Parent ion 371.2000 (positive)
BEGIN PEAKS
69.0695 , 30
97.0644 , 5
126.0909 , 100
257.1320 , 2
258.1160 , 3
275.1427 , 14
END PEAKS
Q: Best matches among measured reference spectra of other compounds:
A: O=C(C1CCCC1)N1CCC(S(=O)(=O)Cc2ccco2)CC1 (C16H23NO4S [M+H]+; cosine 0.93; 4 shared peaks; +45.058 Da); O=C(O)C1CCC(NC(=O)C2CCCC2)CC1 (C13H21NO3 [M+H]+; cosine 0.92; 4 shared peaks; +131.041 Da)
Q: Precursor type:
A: [M+H]+
Q: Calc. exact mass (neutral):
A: 370.1926
Q: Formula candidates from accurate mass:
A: C18H30N2O4S (+0.3 ppm), C18H36ClFS2 (-1.0 ppm), C15H31FN2O5S (-2.8 ppm), C15H28F2N2O6 (+3.2 ppm), C16H35O5PS (-4.2 ppm); 32 CHNOPSFCl formulas within 5 ppm
Q: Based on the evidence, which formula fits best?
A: C18H30N2O4S
Q: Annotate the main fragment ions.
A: 275.1427 C12H23N2O3S+, 258.1160 C12H20NO3S+, 126.0909 C7H12NO+, 97.0644 C6H9O+, 69.0695 C5H9+
Q: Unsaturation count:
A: 5
Q: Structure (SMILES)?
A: C1CC(NC(=O)C2CCCC2)CCC1C(=O)NS(=O)(=O)CC1CCC1
Q: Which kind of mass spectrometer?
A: Orbitrap ID-X
Q: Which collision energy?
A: NCE 30
